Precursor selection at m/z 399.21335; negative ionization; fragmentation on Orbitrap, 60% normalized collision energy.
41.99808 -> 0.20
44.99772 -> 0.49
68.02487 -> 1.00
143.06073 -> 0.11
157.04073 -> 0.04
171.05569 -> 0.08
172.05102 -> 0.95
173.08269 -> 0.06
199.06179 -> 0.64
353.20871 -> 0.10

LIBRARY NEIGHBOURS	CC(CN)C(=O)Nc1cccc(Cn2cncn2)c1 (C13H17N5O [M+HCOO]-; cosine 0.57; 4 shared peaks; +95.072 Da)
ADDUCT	[M+HCOO]-
FORMULA	C19H26N6O
FRAGMENTS	353.20871 C19H25N6O-; 199.06179 C10H7N4O-; 173.08269 C9H9N4-; 143.06073 C9H7N2-; 68.02487 C2H2N3-; 41.99808 CNO-
GROUPS	tertiary amine, urea, benzene ring, piperidine, pyrrolidine
SMILES	O=C(Nc1cccc(Cn2cncn2)c1)N1CCCC(N2CCCC2)C1
